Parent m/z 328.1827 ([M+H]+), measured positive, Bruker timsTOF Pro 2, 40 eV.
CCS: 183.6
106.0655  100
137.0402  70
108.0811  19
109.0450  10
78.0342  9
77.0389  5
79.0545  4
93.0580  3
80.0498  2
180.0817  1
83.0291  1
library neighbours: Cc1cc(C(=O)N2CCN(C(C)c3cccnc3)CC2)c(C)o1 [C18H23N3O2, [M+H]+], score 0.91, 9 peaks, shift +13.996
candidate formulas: C19H22FN3O (+2.2 ppm), C15H28ClF2NO2 (-6.8 ppm), C14H31ClNO3P (+7.4 ppm); 29 CHNOPSFCl formulas within 10 ppm
formula: C19H22FN3O
fragments: 137.0402 C8H6FO+, 109.0450 C7H6F+, 108.0811 C7H10N+, 106.0655 C7H8N+, 78.0342 C5H4N+
diagnostic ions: 109.0450 = fluorobenzyl; 77.0389 = phenyl
smiles: C1CN(C(C)c2cccnc2)CCN1C(=O)c1ccc(F)c(C)c1
name: 1-(4-fluoro-3-methylbenzoyl)-4-[1-(pyridin-3-yl)ethyl]piperazine
